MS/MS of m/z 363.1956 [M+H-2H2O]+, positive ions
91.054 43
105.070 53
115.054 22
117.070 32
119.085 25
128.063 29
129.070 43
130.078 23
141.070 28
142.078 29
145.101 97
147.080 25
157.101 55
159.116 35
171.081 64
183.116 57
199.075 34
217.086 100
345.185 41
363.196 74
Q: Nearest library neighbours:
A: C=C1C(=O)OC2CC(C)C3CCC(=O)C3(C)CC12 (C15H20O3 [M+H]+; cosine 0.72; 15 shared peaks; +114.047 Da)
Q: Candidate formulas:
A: C24H30O5 (+0.3 ppm), C17H30N6O3S (-1.4 ppm), C17H36ClN2O4P (-1.7 ppm), C18H31N4O4P (+2.9 ppm); 36 CHNOPSFCl formulas within 5 ppm
Q: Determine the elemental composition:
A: C24H30O5
Q: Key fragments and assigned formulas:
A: 217.086 C13H13O3+; 183.116 C14H15+; 171.081 C12H11O+; 157.101 C12H13+; 145.101 C11H13+
Q: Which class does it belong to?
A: Lipids and lipid-like molecules > Fatty Acyls > Fatty alcohols
Q: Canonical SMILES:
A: CC#CCC(C)C(O)C=CC1C(O)CC2Oc3c(CCCC(=O)O)cccc3C21
Q: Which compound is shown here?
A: beraprost
Q: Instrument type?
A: Orbitrap ID-X
Q: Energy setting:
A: stepped or merged NCE 20/30/60
